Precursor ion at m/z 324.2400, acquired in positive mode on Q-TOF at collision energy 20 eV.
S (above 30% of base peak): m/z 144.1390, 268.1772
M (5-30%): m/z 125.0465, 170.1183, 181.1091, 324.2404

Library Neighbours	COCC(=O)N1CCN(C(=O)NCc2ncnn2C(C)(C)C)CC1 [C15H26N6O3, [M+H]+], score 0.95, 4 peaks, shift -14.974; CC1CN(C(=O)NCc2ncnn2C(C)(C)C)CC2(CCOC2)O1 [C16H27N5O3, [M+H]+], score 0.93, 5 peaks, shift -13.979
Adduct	[M+H]+
Neutral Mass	323.2321
Formula	C16H29N5O2
Neutral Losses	C4H8 (butene) to 268.1772
Rdbe	5
Smiles	CC(C)COC1CCN(C(=O)NCc2ncnn2C(C)(C)C)C1
